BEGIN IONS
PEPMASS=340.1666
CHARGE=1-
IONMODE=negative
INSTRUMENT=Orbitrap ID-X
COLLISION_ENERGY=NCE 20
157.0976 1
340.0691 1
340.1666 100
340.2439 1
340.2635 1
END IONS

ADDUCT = [M-H]-
FORMULA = C19H23N3O3
